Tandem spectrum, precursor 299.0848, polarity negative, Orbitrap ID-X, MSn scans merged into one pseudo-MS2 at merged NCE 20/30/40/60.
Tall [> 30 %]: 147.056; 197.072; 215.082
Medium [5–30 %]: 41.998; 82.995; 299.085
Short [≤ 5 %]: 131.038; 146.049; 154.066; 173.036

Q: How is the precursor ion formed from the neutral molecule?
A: [M-H]-
Q: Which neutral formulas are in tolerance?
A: C10H19Cl2FN4O (+0.3 ppm), C9H19ClFN4O2P (+0.9 ppm), C17H17O3P (+1.8 ppm), C16H16N2O2S (-3.9 ppm), C7H18FN6O2PS (-4.3 ppm); 24 CHNOPSFCl formulas within 5 ppm
Q: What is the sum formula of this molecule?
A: C16H16N2O2S
Q: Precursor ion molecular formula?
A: C16H15N2O2S-
Q: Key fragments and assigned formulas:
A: 215.082 C12H11N2O2-; 197.072 C12H9N2O-; 147.056 C8H7N2O-
Q: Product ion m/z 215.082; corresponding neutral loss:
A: C4H4S
Q: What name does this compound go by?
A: N-{3-[(cyclopropylcarbonyl)amino]-2-methylphenyl}thiophene-2-carboxamide
Q: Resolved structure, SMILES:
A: Cc1c(NC(=O)c2cccs2)cccc1NC(=O)C1CC1
